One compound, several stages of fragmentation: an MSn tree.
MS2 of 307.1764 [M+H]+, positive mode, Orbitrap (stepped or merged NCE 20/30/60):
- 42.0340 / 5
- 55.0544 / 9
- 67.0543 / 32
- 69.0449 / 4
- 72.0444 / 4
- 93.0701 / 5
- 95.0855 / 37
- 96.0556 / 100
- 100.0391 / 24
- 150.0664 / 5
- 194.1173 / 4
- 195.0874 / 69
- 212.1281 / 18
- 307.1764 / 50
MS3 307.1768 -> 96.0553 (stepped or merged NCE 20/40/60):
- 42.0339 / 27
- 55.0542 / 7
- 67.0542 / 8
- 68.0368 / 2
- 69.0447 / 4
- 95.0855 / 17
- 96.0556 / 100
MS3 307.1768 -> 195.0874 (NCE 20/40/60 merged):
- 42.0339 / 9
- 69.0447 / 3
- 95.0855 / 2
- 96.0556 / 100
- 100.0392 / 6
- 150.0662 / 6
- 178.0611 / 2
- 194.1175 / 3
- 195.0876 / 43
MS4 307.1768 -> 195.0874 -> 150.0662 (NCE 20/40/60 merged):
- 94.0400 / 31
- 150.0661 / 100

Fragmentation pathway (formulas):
C15H23N4O3+ -(C11H17NO3)-> C4H6N3+
C15H23N4O3+ -(C7H12O)-> C8H11N4O2+ -(CH3NO)-> C7H8N3O+
Molecular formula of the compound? C15H22N4O3
Suggested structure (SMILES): O=C(NC1CCC(CO)CC1)C1CC(=O)N(c2cn[nH]c2)C1
